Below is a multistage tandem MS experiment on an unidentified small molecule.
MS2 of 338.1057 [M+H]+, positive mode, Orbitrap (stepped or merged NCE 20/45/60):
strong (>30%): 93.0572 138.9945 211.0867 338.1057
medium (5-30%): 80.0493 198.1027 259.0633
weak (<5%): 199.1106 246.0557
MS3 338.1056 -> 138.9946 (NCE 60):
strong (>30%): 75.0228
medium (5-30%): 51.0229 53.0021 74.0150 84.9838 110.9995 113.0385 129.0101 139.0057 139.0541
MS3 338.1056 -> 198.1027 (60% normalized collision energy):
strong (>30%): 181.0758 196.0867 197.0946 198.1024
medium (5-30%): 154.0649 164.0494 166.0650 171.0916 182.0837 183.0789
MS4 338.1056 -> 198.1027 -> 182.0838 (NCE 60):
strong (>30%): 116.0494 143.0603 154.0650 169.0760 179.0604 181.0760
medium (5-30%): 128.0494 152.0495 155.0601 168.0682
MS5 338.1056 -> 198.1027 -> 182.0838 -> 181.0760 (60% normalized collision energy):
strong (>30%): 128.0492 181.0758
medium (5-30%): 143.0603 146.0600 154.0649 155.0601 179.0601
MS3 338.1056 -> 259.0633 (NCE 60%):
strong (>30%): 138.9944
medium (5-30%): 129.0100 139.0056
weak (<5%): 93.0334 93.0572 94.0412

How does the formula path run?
C19H17ClN3O+ -(C12H13N3)-> C7H4ClO+
C19H17ClN3O+ -(C7H5ClO)-> C12H12N3+ -(H2N)-> C12H10N2+ -(H)-> C12H9N2+
C19H17ClN3O+ -(C5H5N)-> C14H12ClN2O+
Formula	C19H16ClN3O
Smiles	O=C(Nc1cccc(NCc2ccncc2)c1)c1ccccc1Cl
Name	2-chloro-N-{3-[(4-pyridinylmethyl)amino]phenyl}benzamide
